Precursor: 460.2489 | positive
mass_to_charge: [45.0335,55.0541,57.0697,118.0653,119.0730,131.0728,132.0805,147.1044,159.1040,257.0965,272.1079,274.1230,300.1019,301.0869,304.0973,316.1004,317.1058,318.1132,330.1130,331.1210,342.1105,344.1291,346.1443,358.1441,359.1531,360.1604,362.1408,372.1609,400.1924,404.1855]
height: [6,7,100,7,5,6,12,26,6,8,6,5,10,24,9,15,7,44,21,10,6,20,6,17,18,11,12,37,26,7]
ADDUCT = [M+H]+
FORMULA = C29H33NO4
PRECURSOR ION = C29H34NO4+
FRAGMENTS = 400.1924 C26H26NO3+; 372.1609 C24H22NO3+; 318.1132 C20H16NO3+; 147.1044 C10H13N+; 57.0697 C4H9+
CLASS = Benzenoids > Benzene and substituted derivatives > Terphenyls
SMILES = CC(C)(C)c1cc(-c2cc(-c3ccc(C(=O)O)cc3)ccc2OCCO)ccc1N1CCCC1
NAME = Trifarotene
INSTRUMENT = Orbitrap ID-X
COLLISION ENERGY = NCE 60%
